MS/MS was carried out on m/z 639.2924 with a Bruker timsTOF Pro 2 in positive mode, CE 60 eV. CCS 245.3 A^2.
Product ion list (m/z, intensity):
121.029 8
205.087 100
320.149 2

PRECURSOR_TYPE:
[2M+H]+
Chemical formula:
C17H21NO5
Any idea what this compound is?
1-{3-[(oxolan-2-yl)methoxy]benzoyl}pyrrolidine-2-carboxylic acid
What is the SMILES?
O=C(O)C1CCCN1C(=O)c1cccc(OCC2CCCO2)c1
